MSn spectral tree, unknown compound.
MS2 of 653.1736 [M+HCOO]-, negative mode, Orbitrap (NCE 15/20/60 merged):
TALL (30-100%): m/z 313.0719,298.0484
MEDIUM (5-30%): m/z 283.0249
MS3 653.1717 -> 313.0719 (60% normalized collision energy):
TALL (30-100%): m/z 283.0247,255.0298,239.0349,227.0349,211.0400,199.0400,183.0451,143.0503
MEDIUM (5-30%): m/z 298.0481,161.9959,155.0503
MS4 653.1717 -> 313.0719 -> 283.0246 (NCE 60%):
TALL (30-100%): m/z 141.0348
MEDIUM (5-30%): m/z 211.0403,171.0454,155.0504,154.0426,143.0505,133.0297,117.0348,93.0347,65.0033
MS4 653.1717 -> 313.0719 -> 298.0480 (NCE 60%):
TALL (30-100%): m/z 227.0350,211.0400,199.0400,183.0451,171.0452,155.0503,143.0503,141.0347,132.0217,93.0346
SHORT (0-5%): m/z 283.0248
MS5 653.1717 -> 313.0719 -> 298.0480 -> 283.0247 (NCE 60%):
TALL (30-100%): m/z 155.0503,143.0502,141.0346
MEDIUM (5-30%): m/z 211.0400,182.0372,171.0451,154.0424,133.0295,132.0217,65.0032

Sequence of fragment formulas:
C29H33O17- -(C12H20O11)-> C17H13O6- -(C2H6)-> C15H7O6-
C29H33O17- -(C12H20O11)-> C17H13O6- -(CH3)-> C16H10O6- -(CH3)-> C15H7O6-
What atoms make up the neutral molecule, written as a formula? C28H32O15. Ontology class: Phenylpropanoids and polyketides / Isoflavonoids. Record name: Kakkalide. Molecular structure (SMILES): COc1ccc(-c2coc3cc(OC4OC(COC5OCC(O)C(O)C5O)C(O)C(O)C4O)c(OC)c(O)c3c2=O)cc1. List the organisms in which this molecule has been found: Pueraria montana.
